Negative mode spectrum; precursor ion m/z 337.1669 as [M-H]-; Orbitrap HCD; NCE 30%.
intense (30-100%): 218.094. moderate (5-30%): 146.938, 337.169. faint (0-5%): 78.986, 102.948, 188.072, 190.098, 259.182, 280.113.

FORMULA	C19H22N4O2
PRECURSOR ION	C19H21N4O2-
FRAGMENTS	218.094 C11H12N3O2-
SMILES	Cc1ccc(N2CC(C(=O)Nc3c4c(nn3C)CCC4)CC2=O)cc1
